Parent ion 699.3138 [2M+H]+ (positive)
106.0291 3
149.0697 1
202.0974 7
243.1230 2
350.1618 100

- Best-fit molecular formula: C19H19N5O2
- In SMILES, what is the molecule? O=C(c1ccncc1)N1CCOCC1c1ncn(Cc2ccccc2)n1
- MS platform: Bruker timsTOF Pro 2
- Energy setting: stepped 20/40/60 eV
- CCS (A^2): 265.9
